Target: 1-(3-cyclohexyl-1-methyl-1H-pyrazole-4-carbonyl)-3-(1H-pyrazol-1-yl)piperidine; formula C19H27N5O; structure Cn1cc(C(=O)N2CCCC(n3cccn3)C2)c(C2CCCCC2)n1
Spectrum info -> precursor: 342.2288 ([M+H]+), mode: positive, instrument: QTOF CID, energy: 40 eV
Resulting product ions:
mz,intensity,formula
95.0605,8,C5H7N2+
109.0767,3,C6H9N2+
123.0559,22,C6H7N2O+
132.0790,7,
133.0762,7,C8H9N2+
145.0765,6,C9H9N2+
147.0921,4,C9H11N2+
149.0718,5,C8H9N2O+
149.1079,3,C9H13N2+
163.1238,12,C10H15N2+
173.1080,100,C11H13N2+
191.1187,96,C11H15N2O+
CCS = 183.9
